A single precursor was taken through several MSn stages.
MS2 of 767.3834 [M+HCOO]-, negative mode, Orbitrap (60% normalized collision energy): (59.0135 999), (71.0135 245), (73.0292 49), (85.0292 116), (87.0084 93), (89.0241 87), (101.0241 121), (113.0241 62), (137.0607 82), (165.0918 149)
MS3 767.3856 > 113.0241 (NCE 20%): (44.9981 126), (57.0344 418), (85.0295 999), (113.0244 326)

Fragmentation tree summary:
C39H59O15- -(C34H54O12)-> C5H5O3-
MolecularFormula: C38H58O13. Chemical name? Arvenin II. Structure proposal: CC(=O)OC(C)(C)CCC(=O)C(C)(O)C1C(O)CC2(C)C3CC=C4C(CC(OC5OC(CO)C(O)C(O)C5O)C(=O)C4(C)C)C3(C)C(=O)CC12C. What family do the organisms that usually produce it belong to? Cucurbitaceae.
